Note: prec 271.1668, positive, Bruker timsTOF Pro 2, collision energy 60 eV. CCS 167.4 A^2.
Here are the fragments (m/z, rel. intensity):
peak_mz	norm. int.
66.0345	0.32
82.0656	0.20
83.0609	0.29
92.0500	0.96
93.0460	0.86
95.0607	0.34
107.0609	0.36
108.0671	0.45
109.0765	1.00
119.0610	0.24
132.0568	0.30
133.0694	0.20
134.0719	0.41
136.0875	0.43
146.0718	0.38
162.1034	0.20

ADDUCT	[M+H]+
FORMULA	C14H18N6
NAME	4-methyl-6-[4-(3-methylpyrazin-2-yl)piperazin-1-yl]pyrimidine
SMILES	Cc1cc(N2CCN(c3nccnc3C)CC2)ncn1
